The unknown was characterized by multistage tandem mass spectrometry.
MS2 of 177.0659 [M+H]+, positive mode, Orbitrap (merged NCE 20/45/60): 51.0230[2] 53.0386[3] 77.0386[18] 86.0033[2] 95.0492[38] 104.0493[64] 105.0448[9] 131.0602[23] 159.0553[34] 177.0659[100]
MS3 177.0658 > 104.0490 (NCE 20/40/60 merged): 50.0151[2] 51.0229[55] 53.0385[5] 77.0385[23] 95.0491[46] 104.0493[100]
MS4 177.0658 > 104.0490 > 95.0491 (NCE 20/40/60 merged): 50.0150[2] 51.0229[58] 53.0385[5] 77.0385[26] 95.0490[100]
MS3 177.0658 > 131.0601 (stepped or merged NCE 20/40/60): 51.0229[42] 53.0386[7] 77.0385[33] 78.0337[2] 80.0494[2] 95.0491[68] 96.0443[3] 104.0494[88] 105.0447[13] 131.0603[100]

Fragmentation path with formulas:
C9H9N2O2+ -(CH2O2)-> C8H7N2+
formula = C9H8N2O2
name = 5-methyl-1H-indazole-7-carboxylic acid
smiles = Cc1cc(C(=O)O)c2[nH]ncc2c1
